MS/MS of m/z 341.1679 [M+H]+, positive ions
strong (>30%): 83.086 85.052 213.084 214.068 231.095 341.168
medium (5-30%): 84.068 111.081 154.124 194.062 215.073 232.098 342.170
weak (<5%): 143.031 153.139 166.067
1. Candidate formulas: C17H22F2N2O3 (+2.3 ppm), C16H27ClF2O3 (-3.1 ppm), C13H21FN8S (+3.6 ppm), C15H21F5N2O (+9.5 ppm); 45 CHNOPSFCl formulas within 10 ppm
2. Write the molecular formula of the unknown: C17H22F2N2O3
3. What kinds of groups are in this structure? amide; benzene ring; aryl fluoride
4. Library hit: N-[2-(cyclohexylformamido)ethyl]-2-(2,5-difluorophenoxy)acetamide
5. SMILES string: O=C(COc1cc(F)ccc1F)NCCNC(=O)C1CCCCC1
6. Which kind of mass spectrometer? Bruker timsTOF Pro 2
7. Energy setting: 20/40/60 eV combined
8. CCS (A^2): 186.4
